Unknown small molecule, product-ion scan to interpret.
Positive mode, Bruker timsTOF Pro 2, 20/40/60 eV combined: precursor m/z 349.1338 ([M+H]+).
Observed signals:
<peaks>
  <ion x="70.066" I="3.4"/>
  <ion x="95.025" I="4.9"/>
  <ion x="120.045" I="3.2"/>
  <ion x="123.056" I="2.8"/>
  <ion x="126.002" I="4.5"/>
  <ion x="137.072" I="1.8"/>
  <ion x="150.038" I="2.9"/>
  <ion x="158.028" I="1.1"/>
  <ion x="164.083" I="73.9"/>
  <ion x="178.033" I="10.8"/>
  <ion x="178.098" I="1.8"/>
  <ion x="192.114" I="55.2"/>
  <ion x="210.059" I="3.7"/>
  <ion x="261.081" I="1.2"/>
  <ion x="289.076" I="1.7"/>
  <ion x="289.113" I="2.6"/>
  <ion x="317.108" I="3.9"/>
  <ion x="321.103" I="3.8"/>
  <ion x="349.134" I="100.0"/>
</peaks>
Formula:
C16H20N4O3S
Identify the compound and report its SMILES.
c1(OCC)cc(N2CCCC2c2nc(C(=O)OC)c(C)s2)ncn1
